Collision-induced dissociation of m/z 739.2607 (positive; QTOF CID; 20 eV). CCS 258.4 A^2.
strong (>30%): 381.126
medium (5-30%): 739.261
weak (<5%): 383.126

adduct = [2M+Na]+
neutral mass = 358.1351
formula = C19H22N2O3S
